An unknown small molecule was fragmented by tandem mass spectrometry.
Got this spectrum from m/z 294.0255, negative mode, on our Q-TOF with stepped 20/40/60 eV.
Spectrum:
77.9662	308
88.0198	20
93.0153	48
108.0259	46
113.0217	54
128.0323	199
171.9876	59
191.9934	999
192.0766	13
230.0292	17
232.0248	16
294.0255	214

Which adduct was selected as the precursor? [M-H]-
Give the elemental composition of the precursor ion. C10H10F2NO5S-
Determine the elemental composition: C10H11F2NO5S
What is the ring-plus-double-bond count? 5
Compound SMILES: CC(O)(CNS(=O)(=O)c1cc(F)ccc1F)C(=O)O
